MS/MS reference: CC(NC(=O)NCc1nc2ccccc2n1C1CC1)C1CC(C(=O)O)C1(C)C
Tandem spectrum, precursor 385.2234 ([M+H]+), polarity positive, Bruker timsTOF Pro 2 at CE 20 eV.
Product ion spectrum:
171.093 | 0.12 C11H11N2+; 188.119 | 0.83 C11H14N3+; 214.098 | 1.00 C12H12N3O+; 385.225 | 0.95 C21H29N4O3+
